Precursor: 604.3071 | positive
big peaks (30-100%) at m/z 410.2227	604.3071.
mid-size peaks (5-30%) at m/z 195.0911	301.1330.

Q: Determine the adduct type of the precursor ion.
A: [M+H]+
Q: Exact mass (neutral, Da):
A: 603.2998
Q: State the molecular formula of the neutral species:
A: C40H37N5O
Q: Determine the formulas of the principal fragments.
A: 410.2227 C27H28N3O+, 301.1330 C20H17N2O+, 195.0911 C13H11N2+
Q: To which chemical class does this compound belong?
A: Phenylbenzimidazoles
Q: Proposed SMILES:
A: c1ccc(Cn2c(-c3ccc(OCC(C4CCNCC4)n4c(-c5ccccc5)nc5ccccc54)cc3)nc3ccccc32)cc1
Q: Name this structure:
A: Deltarasin
Q: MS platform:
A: Orbitrap ID-X
Q: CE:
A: NCE 20%
